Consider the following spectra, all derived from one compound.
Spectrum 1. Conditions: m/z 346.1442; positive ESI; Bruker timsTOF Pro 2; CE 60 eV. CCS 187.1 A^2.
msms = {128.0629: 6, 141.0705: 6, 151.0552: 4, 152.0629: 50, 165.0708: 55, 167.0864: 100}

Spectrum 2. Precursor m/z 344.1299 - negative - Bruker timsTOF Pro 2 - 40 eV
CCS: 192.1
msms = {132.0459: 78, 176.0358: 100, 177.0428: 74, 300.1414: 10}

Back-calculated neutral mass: 345.1369 from 346.1442 as [M+H]+; 345.1372 from 344.1299 as [M-H]-.
formula: C22H19NO3
fragments: from the [M-H]- precursor, 300.1414 C21H18NO-; 177.0428 C9H7NO3-; 176.0358 C9H6NO3-; 132.0459 C8H6NO-
smiles: O=C(OCc1ccc(-c2ccccc2)cc1)c1cc2c([nH]c1=O)CCC2
